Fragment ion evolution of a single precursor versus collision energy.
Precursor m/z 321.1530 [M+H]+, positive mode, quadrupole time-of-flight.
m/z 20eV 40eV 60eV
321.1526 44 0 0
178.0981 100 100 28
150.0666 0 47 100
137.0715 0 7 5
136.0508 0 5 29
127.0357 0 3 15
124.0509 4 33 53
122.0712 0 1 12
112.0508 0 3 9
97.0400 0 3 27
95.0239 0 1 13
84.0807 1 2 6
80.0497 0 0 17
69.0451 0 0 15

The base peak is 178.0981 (C9H12N3O+) when the collision energy is low and 150.0666 (C7H8N3O+) when it is high.
Product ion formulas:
178.0981 C9H12N3O+, 150.0666 C7H8N3O+, 136.0508 C6H6N3O+, 127.0357 C7H5F2+, 124.0509 C5H6N3O+, 122.0712 C6H8N3+, 97.0400 C4H5N2O+, 95.0239 C4H3N2O+
Predicted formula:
C16H18F2N4O
Deduced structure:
O=c1[nH]ccnc1N1CCCC(NCc2cc(F)ccc2F)C1
